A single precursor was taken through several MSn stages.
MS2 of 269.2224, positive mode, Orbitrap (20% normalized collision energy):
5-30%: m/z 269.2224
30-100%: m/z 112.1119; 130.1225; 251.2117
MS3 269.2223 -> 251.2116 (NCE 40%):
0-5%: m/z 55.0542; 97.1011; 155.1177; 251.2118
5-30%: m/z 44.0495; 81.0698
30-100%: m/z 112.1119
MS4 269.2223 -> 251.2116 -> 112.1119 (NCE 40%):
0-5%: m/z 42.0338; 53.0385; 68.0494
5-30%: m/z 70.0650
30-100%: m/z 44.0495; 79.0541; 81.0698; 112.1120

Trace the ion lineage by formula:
C15H29N2O2+ -(H2O)-> C15H27N2O+ -(C8H13NO)-> C7H14N+
Q: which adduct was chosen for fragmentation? [M+H]+. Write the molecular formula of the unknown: C15H28N2O2. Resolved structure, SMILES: CN(CC1(O)CCCC1)C(=O)NC1CCCCCC1.
